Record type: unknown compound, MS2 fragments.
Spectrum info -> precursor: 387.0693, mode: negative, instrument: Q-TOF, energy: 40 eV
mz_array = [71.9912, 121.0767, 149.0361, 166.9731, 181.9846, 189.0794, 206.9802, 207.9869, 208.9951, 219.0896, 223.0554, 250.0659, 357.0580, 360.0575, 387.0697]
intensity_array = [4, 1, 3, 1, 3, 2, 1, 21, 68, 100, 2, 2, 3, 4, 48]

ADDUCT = [M-H]-
FORMULA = C18H17ClN4O2S
GROUPS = amide, benzene ring, pyrazole, thiazole, aryl chloride
SMILES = Cn1nccc1C1OCCC1C(=O)Nc1nc(-c2ccc(Cl)cc2)cs1
